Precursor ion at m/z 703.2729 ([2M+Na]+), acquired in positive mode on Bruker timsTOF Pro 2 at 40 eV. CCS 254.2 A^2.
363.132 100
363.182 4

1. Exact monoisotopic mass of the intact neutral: 340.1423
2. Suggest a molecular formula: C19H20N2O4
3. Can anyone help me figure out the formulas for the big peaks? 363.132 C19H20N2NaO4+
